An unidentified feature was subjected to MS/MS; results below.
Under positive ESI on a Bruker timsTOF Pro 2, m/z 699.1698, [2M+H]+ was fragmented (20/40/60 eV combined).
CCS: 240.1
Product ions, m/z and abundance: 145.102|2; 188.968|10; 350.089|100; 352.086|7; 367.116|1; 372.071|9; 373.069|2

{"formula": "C17H19NO3S2", "smiles": "CS(=O)(=O)c1ccc(C(=O)NCCC2CCc3ccccc32)s1"}
